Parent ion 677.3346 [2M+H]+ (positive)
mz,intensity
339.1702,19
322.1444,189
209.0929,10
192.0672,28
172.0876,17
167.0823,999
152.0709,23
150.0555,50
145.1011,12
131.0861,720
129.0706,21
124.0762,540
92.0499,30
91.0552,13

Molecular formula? C20H22N2O3. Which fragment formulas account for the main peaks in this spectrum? 322.1444 C20H20NO3+, 167.0823 C8H11N2O2+, 150.0555 C8H8NO2+, 131.0861 C10H11+, 124.0762 C7H10NO+. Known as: 4-methoxy-3-[2-(1,2,3,4-tetrahydronaphthalen-1-yl)acetamido]benzamide. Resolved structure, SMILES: COc1ccc(C(N)=O)cc1NC(=O)CC1CCCc2ccccc21. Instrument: Bruker timsTOF Pro 2. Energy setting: 60 eV. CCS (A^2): 260.8.
